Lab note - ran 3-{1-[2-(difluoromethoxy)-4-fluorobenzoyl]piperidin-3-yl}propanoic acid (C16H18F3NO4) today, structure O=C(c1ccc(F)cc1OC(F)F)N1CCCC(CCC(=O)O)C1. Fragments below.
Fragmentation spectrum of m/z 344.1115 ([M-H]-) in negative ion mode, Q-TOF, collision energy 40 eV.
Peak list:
110.017 -> 0.05 / 111.026 -> 0.39 / 154.030 -> 0.05 / 155.015 -> 0.39 / 156.104 -> 0.56 / 220.078 -> 0.13 / 222.094 -> 0.12 / 232.115 -> 0.14 / 250.125 -> 1.00 / 258.093 -> 0.06 / 276.105 -> 0.34 / 294.115 -> 0.51
CCS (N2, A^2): 169.0
